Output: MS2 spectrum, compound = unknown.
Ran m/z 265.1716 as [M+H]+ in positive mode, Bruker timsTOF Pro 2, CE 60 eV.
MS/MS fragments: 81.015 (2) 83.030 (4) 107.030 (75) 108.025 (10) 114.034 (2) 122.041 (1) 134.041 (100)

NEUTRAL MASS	264.1638
FORMULA	C15H21FN2O
SMILES	CCOCC(NCc1cc(C#N)ccc1F)C(C)C
NAME	3-{[(1-ethoxy-3-methylbutan-2-yl)amino]methyl}-4-fluorobenzonitrile
